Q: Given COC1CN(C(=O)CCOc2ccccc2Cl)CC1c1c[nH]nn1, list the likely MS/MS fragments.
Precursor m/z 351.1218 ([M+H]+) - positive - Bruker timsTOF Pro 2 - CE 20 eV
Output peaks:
Product m/z = 74.060,80.049,82.065,92.050,109.076,112.076,124.076,137.082,141.011,141.103,163.087,169.109,183.021,195.088,223.119,291.089,323.115,351.122
Relative intensity = 20,128,36,83,454,319,305,40,25,41,35,861,71,27,270,86,35,999
annotation = C3H8NO+,C5H6N+,C5H8N+,C6H6N+,-,C6H10NO+,C7H10NO+,C6H9N4+,C7H6ClO+,-,-,C7H13N4O+,C9H8ClO2+,C8H11N4O2+,C10H15N4O2+,-,-,C16H20ClN4O3+
CCS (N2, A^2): 181.0
